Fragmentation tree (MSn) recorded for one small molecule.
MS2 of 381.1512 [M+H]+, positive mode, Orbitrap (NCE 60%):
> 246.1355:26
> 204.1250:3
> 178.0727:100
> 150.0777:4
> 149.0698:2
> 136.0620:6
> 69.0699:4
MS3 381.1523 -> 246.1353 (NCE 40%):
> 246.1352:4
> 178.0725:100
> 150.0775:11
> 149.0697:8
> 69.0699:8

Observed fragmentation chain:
C15H21N6O6+ -(C3H5NO5)-> C12H16N5O+
formula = C15H20N6O6
class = Nucleosides, nucleotides, and analogues > Purine nucleosides
name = Trabodenoson
smiles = C1(n2cnc3c(NC4CCCC4)ncnc32)OC(CO[N+](=O)[O-])C(O)C1O
